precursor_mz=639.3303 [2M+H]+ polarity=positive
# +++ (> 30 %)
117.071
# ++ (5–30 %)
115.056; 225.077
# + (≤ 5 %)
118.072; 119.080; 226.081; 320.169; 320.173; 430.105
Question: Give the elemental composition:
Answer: C18H25NO2S
Question: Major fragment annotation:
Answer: 320.169 C18H26NO2S+; 117.071 C9H9+
Question: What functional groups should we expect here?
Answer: amide, benzene ring
Question: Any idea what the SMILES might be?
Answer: CC(C(=O)NC1CCCCC1)S(=O)CC=Cc1ccccc1
Question: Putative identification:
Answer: N-cyclohexyl-2-(3-phenylprop-2-ene-1-sulfinyl)propanamide
Question: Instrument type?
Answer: Bruker timsTOF Pro 2
Question: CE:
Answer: 40 eV
